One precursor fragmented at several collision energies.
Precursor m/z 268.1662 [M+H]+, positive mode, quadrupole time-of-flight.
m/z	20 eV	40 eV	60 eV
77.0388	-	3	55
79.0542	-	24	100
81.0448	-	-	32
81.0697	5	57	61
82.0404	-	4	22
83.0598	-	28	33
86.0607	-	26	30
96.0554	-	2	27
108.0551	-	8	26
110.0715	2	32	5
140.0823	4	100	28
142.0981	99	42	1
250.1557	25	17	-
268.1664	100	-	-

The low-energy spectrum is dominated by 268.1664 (C13H22N3O3+), the high-energy spectrum by 79.0542 (C6H7+).
fragments: 250.1557 C13H20N3O2+, 142.0981 C6H12N3O+, 140.0823 C6H10N3O+, 110.0715 C5H8N3+, 108.0551 C5H6N3+, 96.0554 C4H6N3+, 86.0607 C4H8NO+, 83.0598 C4H7N2+
formula: C13H21N3O3
smiles: COCCn1cc(NC(=O)C2CCOC(C)C2)cn1
